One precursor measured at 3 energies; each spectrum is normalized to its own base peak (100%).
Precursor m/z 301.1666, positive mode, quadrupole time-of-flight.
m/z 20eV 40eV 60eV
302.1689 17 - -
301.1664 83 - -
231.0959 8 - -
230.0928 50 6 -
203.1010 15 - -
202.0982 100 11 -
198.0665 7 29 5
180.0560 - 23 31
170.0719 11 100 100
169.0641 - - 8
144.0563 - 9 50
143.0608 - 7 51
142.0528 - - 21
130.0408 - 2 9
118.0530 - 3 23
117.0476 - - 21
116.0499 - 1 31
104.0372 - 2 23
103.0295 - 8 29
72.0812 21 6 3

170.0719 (C10H8N3+) becomes the base peak at high energy, while 202.0982 (C11H12N3O+) holds that role at low energy.
{"adduct": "[M+H]+", "formula": "C16H20N4O2", "smiles": "COC1CC(C(=O)N2CCCC2)N(c2ccc(C#N)nc2)C1"}
